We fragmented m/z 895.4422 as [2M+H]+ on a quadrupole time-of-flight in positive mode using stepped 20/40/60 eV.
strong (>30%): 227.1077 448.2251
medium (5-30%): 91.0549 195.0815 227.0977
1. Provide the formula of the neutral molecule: C26H29N3O4
2. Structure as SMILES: COc1cc(CN(C)C(=O)c2cc(N3CCOCC3)ccn2)ccc1OCc1ccccc1
